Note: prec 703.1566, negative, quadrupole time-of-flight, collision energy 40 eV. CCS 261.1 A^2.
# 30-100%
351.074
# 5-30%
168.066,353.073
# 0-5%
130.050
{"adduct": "[2M-H]-", "formula": "C16H17ClN2O5", "fragments": "168.066 C8H10NO3-; 130.050 C5H8NO3-", "groups": "carboxylic acid; amide; lactam; benzene ring; morpholine; aryl chloride", "smiles": "O=C(O)C1CN(C(=O)C2CC(=O)N(c3ccccc3Cl)C2)CCO1"}
